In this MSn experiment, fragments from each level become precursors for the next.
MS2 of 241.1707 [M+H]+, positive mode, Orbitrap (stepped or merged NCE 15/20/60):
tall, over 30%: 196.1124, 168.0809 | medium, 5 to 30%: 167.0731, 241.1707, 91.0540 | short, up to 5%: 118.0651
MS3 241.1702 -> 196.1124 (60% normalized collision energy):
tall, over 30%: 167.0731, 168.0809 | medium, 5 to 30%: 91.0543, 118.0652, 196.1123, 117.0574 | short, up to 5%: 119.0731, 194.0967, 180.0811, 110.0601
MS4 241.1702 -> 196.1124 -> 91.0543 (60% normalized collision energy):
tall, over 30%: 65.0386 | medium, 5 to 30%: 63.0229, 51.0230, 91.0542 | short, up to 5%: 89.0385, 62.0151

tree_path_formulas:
C16H21N2+ -(C2H7N)-> C14H14N+ -(C7H7N)-> C7H7+
{"formula": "C16H20N2", "smiles": "CN(C)CCC(c1ccccc1)c1ccccn1"}
